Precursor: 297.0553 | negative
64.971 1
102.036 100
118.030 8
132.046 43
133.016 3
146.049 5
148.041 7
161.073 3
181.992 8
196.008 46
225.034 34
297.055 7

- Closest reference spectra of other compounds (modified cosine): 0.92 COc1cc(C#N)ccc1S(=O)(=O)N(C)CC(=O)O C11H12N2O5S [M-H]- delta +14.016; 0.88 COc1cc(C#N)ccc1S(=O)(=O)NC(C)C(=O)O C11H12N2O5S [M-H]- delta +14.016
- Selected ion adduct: [M-H]-
- What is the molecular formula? C12H14N2O5S
- Give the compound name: 2-(N-methyl-4-cyano-2-methoxybenzenesulfonamido)propanoic acid
- Annotated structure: COc1cc(C#N)ccc1S(=O)(=O)N(C)C(C)C(=O)O
- Instrument: Bruker timsTOF Pro 2
- Collision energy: 20/40/60 eV combined
- CCS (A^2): 161.5
